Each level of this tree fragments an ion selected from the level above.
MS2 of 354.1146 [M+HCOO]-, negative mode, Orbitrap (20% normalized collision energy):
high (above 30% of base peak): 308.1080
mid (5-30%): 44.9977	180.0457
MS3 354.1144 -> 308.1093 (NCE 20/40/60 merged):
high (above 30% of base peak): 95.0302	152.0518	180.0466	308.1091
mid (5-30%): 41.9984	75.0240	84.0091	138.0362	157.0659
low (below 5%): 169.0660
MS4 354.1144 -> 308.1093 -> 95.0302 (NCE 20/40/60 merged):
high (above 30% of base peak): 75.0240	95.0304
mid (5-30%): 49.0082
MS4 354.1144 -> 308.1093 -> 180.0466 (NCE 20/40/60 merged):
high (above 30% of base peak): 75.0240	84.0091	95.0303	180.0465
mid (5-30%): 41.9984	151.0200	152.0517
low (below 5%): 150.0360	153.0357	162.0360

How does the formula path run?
C20H17FNO4- -(CH2O2)-> C19H15FNO2- -(C13H11NO2)-> C6H4F-
C20H17FNO4- -(CH2O2)-> C19H15FNO2- -(C10H8)-> C9H7FNO2-
State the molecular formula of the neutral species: C19H16FNO2
Canonical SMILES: O=C(NCC(O)c1cccc2ccccc12)c1cccc(F)c1
